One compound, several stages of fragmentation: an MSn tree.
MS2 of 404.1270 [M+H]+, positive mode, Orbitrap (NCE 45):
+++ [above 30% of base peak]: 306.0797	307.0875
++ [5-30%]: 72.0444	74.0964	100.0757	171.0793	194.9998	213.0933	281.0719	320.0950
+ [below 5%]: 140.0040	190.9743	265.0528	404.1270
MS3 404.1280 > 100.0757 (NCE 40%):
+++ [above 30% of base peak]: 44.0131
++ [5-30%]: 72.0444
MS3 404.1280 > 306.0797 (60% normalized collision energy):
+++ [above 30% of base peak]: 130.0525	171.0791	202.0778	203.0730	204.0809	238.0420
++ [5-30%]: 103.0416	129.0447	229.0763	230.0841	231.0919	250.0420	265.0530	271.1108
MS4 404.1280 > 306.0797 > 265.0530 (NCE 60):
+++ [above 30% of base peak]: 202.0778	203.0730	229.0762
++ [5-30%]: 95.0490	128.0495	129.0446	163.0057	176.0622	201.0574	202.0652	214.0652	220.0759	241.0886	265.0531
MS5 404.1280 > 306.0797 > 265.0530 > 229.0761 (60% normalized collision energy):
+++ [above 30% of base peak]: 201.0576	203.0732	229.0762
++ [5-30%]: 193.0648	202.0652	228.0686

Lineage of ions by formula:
C22H19ClN5O+ -(C4H6N2O)-> C18H13ClN3+ -(C2H3N)-> C16H10ClN2+ -(ClH)-> C16H9N2+
FORMULA: C22H18ClN5O
SMILES: Cc1nnc(CC2C=C(c3ccc(Cl)cc3)c3ccccc3-n3c(C)nnc32)o1
NAME: BET-BAY 002
